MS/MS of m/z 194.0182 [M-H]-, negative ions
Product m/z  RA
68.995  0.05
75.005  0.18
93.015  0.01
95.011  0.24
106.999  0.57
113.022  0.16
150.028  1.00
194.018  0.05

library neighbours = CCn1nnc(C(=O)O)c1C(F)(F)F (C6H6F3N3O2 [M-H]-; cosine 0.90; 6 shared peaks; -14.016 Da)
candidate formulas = C5H4F3N3O2 (-0.4 ppm), C6H8F2NO2P (-3.1 ppm), C7H8ClF2NO (-4.0 ppm); 4 CHNOPSFCl formulas within 5 ppm
formula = C5H4F3N3O2
rdbe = 4
smiles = Cn1nnc(C(=O)O)c1C(F)(F)F
instrument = Orbitrap ID-X
collision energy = NCE 15
